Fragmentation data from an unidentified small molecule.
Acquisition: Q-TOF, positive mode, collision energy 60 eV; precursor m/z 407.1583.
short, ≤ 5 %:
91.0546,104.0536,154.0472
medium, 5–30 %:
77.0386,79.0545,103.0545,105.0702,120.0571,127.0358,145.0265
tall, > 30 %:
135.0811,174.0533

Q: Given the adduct [M+H]+, what is the neutral mass? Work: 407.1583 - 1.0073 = 406.1510 Da.
formula_candidates=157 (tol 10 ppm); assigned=C21H21F3N2O3; error=+1.5 ppm; rdbe=11
Fragment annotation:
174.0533 C8H7F3N+, loss of C13H15NO3
145.0265 C7H4F3+, loss of C14H18N2O3
127.0358 C7H5F2+, loss of C14H17FN2O3
120.0571 C8H8O+, loss of C13H14F3N2O2
105.0702 C8H9+, loss of C13H13F3N2O3
103.0545 C8H7+, loss of C13H15F3N2O3
79.0545 C6H7+, loss of C15H15F3N2O3
77.0386 C6H5+, loss of C15H17F3N2O3; phenyl
Likely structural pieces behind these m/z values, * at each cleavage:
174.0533 *CN(*)c1cccc(C(F)(F)F)c1
145.0265 *c1cccc(C(F)(F)F)c1
120.0571 *Cc1ccc(OC)cc1
105.0702 *CCc1ccc(*)cc1
Thus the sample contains N-[2-(4-methoxyphenyl)ethyl]-5-oxo-1-[3-(trifluoromethyl)phenyl]pyrrolidine-3-carboxamide (C21H21F3N2O3), drawn as O=C1CC(C(=O)NCCc2ccc(OC)cc2)CN1c1cccc(C(F)(F)F)c1.
